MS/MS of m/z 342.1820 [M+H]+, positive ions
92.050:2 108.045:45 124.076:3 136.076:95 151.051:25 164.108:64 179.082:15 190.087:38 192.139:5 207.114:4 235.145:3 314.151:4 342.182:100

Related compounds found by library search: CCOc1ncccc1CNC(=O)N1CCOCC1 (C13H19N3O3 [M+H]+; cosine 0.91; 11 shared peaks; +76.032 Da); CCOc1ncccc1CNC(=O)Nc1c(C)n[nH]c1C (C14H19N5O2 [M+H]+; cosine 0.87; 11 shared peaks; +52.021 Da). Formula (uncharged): C19H23N3O3. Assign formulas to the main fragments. 190.087 C11H12NO2+; 164.108 C10H14NO+; 151.051 C7H7N2O2+; 136.076 C8H10NO+; 108.045 C6H6NO+. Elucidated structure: c1(C2COCCN2C(=O)NCc2cccnc2OCC)ccccc1. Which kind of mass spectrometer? Bruker timsTOF Pro 2. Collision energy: 20 eV. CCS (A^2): 180.9.
